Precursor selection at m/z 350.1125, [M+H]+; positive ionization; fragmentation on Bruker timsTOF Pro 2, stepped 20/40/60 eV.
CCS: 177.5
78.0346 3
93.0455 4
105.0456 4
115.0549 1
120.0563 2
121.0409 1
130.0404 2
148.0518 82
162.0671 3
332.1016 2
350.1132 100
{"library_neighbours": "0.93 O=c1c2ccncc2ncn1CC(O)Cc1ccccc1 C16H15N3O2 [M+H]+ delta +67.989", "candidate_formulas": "C12H20FN5O2S2 (+2.8 ppm), C17H14F3N3O2 (+4.0 ppm), C10H19F4N5S2 (+9.8 ppm); 87 CHNOPSFCl formulas within 10 ppm", "formula": "C17H14F3N3O2", "smiles": "c1cc2c(=O)n(CC(O)Cc3ccccc3C(F)(F)F)cnc2cn1"}
